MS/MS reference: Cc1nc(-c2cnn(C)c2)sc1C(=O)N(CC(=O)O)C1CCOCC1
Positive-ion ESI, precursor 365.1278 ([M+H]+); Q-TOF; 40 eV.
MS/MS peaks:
192.023(100) C8H6N3OS+ | 231.983(13) | 335.096(11) C15H17N3O4S+
